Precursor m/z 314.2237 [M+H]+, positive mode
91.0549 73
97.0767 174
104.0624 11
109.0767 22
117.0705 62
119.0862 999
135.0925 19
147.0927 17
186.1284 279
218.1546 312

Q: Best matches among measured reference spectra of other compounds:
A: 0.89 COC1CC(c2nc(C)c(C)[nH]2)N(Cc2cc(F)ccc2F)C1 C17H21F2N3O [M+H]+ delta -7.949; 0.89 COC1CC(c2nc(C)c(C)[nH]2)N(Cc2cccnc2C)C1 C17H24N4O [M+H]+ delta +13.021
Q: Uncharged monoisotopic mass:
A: 313.2154
Q: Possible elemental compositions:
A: C19H27N3O (+3.2 ppm), C13H29F2N3O3 (-4.1 ppm), C12H24FN9 (+8.2 ppm); 11 CHNOPSFCl formulas within 10 ppm
Q: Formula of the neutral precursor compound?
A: C19H27N3O
Q: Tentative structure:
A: COC1CC(c2nc(C)c(C)[nH]2)N(CCc2cccc(C)c2)C1
Q: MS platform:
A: Bruker timsTOF Pro 2
Q: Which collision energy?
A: 40 eV
Q: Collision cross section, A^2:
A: 175.0
